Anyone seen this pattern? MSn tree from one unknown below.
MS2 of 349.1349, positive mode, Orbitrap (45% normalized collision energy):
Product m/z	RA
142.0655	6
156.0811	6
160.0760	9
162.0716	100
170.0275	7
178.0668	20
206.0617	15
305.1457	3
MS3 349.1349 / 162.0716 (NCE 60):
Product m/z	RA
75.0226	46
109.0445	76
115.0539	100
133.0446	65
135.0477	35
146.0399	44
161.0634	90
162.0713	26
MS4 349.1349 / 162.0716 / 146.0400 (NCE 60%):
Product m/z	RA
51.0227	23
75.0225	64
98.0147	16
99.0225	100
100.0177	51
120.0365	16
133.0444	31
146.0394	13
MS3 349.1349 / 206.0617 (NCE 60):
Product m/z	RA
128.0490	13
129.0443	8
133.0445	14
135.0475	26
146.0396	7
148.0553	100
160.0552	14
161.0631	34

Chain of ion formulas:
C21H18FN2O2+, minus C11H9NO2 gives C10H9FN+, minus CH4 gives C9H5FN+
C21H18FN2O2+, minus C10H9N gives C11H9FNO2+
Precursor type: [M+H]+
Assigned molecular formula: C21H17FN2O2
Based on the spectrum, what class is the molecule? Organoheterocyclic compounds > Indoles and derivatives > Indolyl carboxylic acids and derivatives
Top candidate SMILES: Cc1c(Cc2ccc3ccccc3n2)c2cc(F)ccc2n1CC(=O)O
